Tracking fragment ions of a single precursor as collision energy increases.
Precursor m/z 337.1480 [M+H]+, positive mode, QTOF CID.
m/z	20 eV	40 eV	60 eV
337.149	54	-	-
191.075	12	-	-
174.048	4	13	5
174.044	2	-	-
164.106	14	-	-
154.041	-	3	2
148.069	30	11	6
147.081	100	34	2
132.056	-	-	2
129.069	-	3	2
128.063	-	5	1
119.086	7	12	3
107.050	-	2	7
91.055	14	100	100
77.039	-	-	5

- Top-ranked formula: C16H18F2N4O2
- Structure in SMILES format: CC(NC(=O)Nc1ccn(CC(F)F)n1)C1COc2ccccc21
